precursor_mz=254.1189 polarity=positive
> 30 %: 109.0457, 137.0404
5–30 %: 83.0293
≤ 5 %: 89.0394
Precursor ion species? [M+H]+. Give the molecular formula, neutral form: C13H16FNO3. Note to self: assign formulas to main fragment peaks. 137.0404 C8H6FO+; 109.0457 C7H6F+. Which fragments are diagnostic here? 109.0457 = fluorobenzyl. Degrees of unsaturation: 6. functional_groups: carboxylic acid, amide, benzene ring, aryl fluoride. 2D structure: CCN(CCC(=O)O)C(=O)c1cc(F)ccc1C. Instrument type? Bruker timsTOF Pro 2. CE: 40 eV. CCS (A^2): 152.6.
